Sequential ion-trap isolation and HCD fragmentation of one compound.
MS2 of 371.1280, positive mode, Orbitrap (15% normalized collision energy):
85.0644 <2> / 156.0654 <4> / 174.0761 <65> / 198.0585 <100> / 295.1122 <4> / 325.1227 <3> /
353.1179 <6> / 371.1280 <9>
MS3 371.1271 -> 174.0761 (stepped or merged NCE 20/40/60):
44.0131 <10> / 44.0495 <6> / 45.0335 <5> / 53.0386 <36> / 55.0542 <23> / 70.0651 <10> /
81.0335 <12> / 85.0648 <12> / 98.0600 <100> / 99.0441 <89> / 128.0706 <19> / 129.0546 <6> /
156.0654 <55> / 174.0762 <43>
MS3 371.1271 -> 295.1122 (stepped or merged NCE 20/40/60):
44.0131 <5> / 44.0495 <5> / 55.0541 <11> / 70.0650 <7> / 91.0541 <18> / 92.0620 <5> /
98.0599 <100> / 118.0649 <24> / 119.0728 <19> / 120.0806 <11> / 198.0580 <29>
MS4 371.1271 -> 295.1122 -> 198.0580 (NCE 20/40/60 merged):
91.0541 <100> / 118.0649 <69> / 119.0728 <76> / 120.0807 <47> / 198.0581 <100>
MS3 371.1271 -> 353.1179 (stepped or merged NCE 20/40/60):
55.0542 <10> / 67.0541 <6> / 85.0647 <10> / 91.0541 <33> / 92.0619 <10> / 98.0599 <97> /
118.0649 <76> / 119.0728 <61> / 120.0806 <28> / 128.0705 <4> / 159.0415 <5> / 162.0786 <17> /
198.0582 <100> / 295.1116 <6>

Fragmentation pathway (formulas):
C16H23N2O6S+ -(C9H11NO2S)-> C7H12NO4+
C16H23N2O6S+ -(C2H4O3)-> C14H19N2O3S+ -(C5H7NO)-> C9H12NO2S+
C16H23N2O6S+ -(H2O)-> C16H21N2O5S+
Q: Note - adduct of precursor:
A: [M+H]+
Q: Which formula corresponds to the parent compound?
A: C16H22N2O6S
Q: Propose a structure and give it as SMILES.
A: OC(=O)C1(C(=O)NC(C)c2cccc(NS(C)(=O)=O)c2)CCOCC1
